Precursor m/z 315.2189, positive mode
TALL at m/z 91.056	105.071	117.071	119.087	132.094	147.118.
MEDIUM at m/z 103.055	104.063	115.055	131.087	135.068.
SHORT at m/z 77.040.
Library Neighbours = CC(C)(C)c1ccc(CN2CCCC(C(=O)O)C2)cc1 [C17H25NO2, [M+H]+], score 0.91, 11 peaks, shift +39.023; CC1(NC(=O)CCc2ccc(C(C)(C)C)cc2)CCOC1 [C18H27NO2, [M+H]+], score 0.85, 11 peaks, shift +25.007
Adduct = [M+H]+
Candidate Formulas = C8H27FN10S (-2.8 ppm), C18H26N4O (+3.1 ppm), C12H28F2N4O3 (-4.2 ppm), C11H23FN10 (+8.0 ppm); 13 CHNOPSFCl formulas within 10 ppm
Formula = C18H26N4O
Diagnostic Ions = 91.056 = benzyl/tropylium, 77.040 = phenyl
Groups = methoxy; tertiary amine; benzene ring; pyrrolidine
Smiles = COC1CC(c2ncn[nH]2)N(Cc2cccc(C(C)(C)C)c2)C1
Instrument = Bruker timsTOF Pro 2
Collision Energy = 60 eV
Ccs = 179.7
